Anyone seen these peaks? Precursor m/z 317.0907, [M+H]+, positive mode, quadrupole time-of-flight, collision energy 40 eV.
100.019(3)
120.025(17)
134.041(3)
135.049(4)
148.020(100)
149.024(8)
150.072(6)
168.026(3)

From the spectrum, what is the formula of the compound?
C17H11F3N2O
Precursor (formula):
C17H12F3N2O+
Q: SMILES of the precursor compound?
N#Cc1cc(C(=O)N2CCCc3cc(F)cc(F)c32)ccc1F
